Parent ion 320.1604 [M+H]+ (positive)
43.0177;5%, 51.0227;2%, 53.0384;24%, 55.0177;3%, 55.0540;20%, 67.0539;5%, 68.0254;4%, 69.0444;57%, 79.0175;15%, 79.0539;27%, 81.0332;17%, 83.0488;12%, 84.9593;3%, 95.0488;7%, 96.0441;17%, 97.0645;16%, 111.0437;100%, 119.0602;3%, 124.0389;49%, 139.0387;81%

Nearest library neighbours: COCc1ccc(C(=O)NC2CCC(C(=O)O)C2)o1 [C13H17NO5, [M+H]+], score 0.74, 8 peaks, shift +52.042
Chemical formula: C16H21N3O4
Which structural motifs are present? amide, alcohol, methoxy, furan, imidazole
Identify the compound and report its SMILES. COCc1ccc(C(=O)NC2CC(Cn3ccnc3)CC2O)o1
Instrument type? Orbitrap ID-X
Which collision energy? NCE 60
